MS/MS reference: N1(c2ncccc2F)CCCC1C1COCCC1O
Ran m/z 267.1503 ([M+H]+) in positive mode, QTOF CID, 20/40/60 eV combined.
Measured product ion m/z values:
(267.1511 818) [C14H20FN2O2+] (249.1407 1000) [C14H18FN2O+] (177.0829 36) [C10H10FN2+] (165.0829 689) [C9H10FN2+] (163.0674 41) [C9H8FN2+] (151.0666 38) [C8H8FN2+] (150.0597 57) [C8H7FN2+] (149.0523 27) [C8H6FN2+] (137.0518 28) [C7H6FN2+] (125.0515 549) [C6H6FN2+] (123.0358 43) [C6H4FN2+] (113.0515 76) [C5H6FN2+] (105.0454 26) (98.0406 30) [C5H5FN+] (96.0249 277) [C5H3FN+] (91.0546 60) [C7H7+] (81.0708 40) [C6H9+] (79.0551 59) (77.0395 41) (76.0189 60)
CCS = 155.1
